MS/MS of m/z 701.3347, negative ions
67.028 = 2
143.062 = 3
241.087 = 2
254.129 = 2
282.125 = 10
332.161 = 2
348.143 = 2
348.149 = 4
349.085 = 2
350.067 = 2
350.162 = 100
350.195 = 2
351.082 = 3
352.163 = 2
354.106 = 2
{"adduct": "[2M-H]-", "formula": "C19H21N5O2", "fragments": "350.162 C19H20N5O2-; 282.125 C16H16N3O2-; 143.062 C9H7N2-", "smiles": "O=C(NC1CC(Cn2cccn2)CC1O)c1cccc(-c2ccn[nH]2)c1", "instrument": "Bruker timsTOF Pro 2", "collision_energy": "stepped 20/40/60 eV", "ccs": "258.6"}
